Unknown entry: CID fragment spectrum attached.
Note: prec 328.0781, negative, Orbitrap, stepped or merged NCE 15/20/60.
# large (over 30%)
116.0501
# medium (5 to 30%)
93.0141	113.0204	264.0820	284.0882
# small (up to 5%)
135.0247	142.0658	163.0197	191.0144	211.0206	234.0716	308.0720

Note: [M-H]- assumed; M = 328.0781 + 1.0073 = 329.0854 Da.
formula_candidates=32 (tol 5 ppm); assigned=C18H13F2NO3; error=-3.0 ppm; rdbe=12
What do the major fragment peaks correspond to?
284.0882 C17H12F2NO-, loss of carbon dioxide (CO2)
264.0820 C17H11FNO-, loss of CHFO2
142.0658 C10H8N-, loss of C8H4F2O3
116.0501 C8H6N-, loss of C10H6F2O3
113.0204 C6H3F2-, loss of C12H9NO3
93.0141 C6H2F-, loss of C12H10FNO3
Fragments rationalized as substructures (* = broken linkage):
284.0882 *C(CC(=O)c1ccc(F)cc1F)c1c[nH]c2ccccc12
142.0658 *CC(*)c1c[nH]c2ccccc12
116.0501 *c1c[nH]c2ccccc12
113.0204 *c1ccc(F)cc1F
Result: Mitochonic acid 5 | C18H13F2NO3 | OC(=O)C(CC(=O)c1ccc(F)cc1F)c1c[nH]c2ccccc12
